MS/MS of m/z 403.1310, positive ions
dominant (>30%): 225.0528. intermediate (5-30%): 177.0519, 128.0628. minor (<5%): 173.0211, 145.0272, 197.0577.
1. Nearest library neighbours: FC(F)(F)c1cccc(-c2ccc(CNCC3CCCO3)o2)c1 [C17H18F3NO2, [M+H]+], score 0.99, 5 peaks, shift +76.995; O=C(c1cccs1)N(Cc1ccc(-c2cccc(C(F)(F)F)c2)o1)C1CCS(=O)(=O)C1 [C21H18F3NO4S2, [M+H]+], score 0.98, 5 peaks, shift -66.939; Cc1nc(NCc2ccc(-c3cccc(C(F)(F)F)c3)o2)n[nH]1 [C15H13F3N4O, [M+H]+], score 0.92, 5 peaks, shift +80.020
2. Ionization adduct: [M+H]+
3. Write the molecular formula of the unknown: C18H21F3N2O3S
4. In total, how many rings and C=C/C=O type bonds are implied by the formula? 8
5. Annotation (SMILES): CS(=O)(=O)N1CCCC(NCc2ccc(-c3ccc(C(F)(F)F)cc3)o2)C1
6. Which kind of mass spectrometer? Bruker timsTOF Pro 2
7. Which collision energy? 20/40/60 eV combined
8. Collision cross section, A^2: 264.1
